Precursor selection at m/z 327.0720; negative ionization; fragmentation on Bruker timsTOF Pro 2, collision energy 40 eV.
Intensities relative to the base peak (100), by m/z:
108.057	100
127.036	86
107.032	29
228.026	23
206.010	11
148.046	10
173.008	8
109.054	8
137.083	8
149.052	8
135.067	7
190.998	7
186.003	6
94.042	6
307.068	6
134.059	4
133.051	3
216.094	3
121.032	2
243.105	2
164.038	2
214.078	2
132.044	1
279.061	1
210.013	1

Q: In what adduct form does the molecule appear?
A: [M-H]-
Q: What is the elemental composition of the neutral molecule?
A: C13H14F2N4O2S
Q: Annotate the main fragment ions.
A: 206.010 C7H6F2NO2S-; 173.008 C7H6FO2S-; 137.083 C6H9N4-; 127.036 C7H5F2-; 108.057 C5H6N3-
Q: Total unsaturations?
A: 8
Q: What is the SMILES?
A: Cc1cc(S(=O)(=O)N2CCC(c3nnc[nH]3)C2)c(F)cc1F
